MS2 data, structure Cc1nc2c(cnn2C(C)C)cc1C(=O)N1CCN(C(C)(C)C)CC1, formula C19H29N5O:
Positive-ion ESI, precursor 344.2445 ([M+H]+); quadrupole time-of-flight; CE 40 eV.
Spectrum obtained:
**intense (over 30%)** 160.0512 [C8H6N3O+] 202.0982 [C11H12N3O+]
**moderate (5 to 30%)** 132.0565 [C7H6N3+]
Ion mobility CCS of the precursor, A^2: 196.7
